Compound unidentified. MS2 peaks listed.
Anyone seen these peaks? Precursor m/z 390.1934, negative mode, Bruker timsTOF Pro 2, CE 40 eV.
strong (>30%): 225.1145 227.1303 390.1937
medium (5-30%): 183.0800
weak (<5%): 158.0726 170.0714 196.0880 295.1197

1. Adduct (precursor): [M-H]-
2. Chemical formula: C22H25N5O2
3. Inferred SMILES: O=C(c1coc(C2CCCC2)n1)N1CCCC(c2n[nH]c(-c3ccccc3)n2)C1
